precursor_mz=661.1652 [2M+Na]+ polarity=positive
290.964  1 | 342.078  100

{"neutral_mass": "319.0878", "formula": "C16H17NO4S", "fragments": "342.078 C16H17NNaO4S+", "rdbe": "9", "instrument": "Bruker timsTOF Pro 2", "collision_energy": "60 eV", "ccs": "243.7"}
